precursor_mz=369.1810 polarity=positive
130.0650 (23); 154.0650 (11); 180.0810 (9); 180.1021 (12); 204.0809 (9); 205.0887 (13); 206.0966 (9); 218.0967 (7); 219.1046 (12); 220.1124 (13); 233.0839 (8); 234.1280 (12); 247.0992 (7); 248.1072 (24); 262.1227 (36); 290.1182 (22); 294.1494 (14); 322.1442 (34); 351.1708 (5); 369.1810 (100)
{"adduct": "[M+H]+", "formula": "C21H24N2O4", "fragments": "322.1442 C20H20NO3+, 290.1182 C19H16NO2+, 262.1227 C18H16NO+, 248.1072 C17H14NO+, 130.0650 C9H8N+", "class": "Alkaloids and derivatives / Vobasan alkaloids", "smiles": "c1cccc2[nH]c3c(c12)CC1C(C(=O)OC)C(CC3=O)C(=CC)C[N+]1(C)[O-]", "instrument": "Orbitrap ID-X", "collision_energy": "merged NCE 20/30/60"}
